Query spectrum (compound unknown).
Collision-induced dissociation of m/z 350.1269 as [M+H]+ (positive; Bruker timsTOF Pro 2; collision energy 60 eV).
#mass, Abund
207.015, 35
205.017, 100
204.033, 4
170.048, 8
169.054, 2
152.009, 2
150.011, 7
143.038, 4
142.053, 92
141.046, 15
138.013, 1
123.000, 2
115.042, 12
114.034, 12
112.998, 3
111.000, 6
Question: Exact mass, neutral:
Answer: 349.1193
Question: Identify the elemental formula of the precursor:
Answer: C17H21ClN3O3+
Question: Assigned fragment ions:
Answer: 205.017 C10H6ClN2O+, 204.033 C10H7ClN3+, 142.053 C9H6N2+, 111.000 C6H4Cl+
Question: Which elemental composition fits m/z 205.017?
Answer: C10H6ClN2O+
Question: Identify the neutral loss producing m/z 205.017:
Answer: C7H15NO2
Question: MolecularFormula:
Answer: C17H20ClN3O3
Question: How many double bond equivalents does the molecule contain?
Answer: 9
Question: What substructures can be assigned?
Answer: amide; alcohol; benzene ring; pyrazole; aryl chloride
Question: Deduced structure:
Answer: O=C(NCC(O)COCC1CC1)c1ccn(-c2cccc(Cl)c2)n1
